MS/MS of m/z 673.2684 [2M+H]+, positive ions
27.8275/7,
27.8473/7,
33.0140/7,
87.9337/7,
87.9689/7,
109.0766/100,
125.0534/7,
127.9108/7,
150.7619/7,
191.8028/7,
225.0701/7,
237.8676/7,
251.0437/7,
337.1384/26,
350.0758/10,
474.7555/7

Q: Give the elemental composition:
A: C15H15F3N6
Q: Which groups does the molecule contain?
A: benzene ring, pyrazole, trifluoromethyl
Q: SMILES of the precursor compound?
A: Cc1cn(C)nc1Cn1nnc(Cc2ccc(C(F)(F)F)cc2)n1
Q: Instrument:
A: Bruker timsTOF Pro 2
Q: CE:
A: 40 eV
Q: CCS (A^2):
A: 231.0
